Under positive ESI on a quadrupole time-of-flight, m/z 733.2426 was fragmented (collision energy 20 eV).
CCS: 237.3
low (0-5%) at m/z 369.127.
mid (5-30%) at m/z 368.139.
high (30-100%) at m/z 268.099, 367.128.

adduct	[2M+H]+
formula	C18H17F3N2O3
smiles	COCc1ccc(C(=O)Nc2ccccc2C(=O)NCC(F)(F)F)cc1
